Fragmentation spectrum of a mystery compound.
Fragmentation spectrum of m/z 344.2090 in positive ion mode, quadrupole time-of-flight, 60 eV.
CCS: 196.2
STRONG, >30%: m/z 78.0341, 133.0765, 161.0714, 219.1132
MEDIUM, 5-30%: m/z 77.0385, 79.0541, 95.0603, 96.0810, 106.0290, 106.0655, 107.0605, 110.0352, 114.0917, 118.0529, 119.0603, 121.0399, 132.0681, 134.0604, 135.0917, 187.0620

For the [M+H]+ case the neutral comes to 344.2090 - 1.0073 = 343.2017 Da.
Tolerance 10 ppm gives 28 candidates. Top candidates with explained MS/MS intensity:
C15H26FN5O3 -0.7 ppm, 66%
C16H30N3O3P -2.2 ppm, 66%
C18H25N5O2 +2.6 ppm, 100%
C13H26ClN9 +5.1 ppm, 95%
C15H29N5O2S -7.2 ppm, 66%
Consensus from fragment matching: C18H25N5O2 (+2.6 ppm error, RDBE 9).
Sub-formulas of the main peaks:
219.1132 C12H15N2O2+, loss of C6H11N3
161.0714 C9H9N2O+, loss of C9H17N3O
135.0917 C8H11N2+, loss of C10H15N3O2
133.0765 C8H9N2+, loss of C10H17N3O2
119.0603 C7H7N2+, loss of C11H19N3O2
118.0529 C7H6N2+, loss of C11H20N3O2
114.0917 C6H12NO+, loss of C12H14N4O
79.0541 C6H7+, loss of C12H19N5O2
78.0341 C5H4N+, loss of C13H22N4O2
Rough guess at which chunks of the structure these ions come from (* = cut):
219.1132 *C(=O)c1ccc(N2CC(C)OC(C)C2)nc1
114.0917 *N1CC(C)OC(C)C1
78.0341 *c1ccc(*)nc1
Conclusion: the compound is CC1CN(c2ccc(C(=O)Nc3ccnn3C(C)C)cn2)CC(C)O1, formula C18H25N5O2.
